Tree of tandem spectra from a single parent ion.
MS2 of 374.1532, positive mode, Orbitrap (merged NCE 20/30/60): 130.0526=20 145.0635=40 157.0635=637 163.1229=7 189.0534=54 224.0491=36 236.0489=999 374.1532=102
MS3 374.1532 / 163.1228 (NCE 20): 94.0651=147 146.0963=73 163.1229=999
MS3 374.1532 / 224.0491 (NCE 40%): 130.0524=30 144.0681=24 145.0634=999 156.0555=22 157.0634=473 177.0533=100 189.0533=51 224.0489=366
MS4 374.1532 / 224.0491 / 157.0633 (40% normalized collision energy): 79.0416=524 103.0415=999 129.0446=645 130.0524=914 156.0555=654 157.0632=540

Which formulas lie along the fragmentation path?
C19H24N3O3S+, minus C10H14O gives C9H10N3O2S+, minus H3O2S gives C9H7N3+
1. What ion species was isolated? [M+H]+
2. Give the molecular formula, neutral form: C19H23N3O3S
3. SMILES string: CS(=O)(=O)c1ccc2ncnc(N3CC4(CCOCC4)C3C3CC3)c2c1
